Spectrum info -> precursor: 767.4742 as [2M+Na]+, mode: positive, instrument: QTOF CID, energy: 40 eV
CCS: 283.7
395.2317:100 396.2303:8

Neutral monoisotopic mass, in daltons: 372.2413. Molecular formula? C22H32N2O3.
